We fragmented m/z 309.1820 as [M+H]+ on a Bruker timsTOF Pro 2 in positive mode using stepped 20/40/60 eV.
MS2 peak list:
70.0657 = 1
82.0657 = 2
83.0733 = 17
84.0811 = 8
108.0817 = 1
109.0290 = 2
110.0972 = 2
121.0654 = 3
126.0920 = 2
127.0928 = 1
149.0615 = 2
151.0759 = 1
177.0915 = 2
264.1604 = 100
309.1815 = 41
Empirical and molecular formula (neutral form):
C16H24N2O4
Candidate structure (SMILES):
CCOc1ccc(OCC(O)CN2CCCC2C(N)=O)cc1
